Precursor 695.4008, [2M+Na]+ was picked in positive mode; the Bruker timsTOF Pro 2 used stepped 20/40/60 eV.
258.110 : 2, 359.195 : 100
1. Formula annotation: C18H28N2O4
2. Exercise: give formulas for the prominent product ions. 359.195 C18H28N2NaO4+
3. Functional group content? alcohol, methoxy, urea, benzene ring, piperidine
4. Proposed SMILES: COc1ccc(C(C)(C)CNC(=O)N2CCCC(O)C2)cc1OC
